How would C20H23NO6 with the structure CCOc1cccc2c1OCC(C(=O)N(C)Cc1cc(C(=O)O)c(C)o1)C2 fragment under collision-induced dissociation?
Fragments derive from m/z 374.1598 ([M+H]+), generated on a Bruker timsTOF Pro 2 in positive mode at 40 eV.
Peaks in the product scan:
mz,INTENSITY
177.092,13.6
149.060,5.6
139.039,100.0
123.044,3.7
121.029,35.0
